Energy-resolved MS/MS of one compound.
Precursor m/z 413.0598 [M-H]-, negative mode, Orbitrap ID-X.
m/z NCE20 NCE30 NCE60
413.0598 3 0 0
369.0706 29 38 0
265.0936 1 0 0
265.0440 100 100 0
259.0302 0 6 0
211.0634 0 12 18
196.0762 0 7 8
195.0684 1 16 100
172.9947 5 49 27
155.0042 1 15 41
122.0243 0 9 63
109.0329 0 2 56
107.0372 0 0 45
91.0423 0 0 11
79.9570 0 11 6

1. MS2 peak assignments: 369.0706 C19H14FN2O3S-; 211.0634 C13H9NO2-; 172.9947 C6H4FNO2S-; 155.0042 C6H5NO2S-; 91.0423 C6H5N-; 79.9570 O3S-
2. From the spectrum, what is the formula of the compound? C20H15FN2O5S
3. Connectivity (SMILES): O=C(O)c1ccccc1C(=O)Nc1ccc(S(=O)(=O)Nc2ccc(F)cc2)cc1
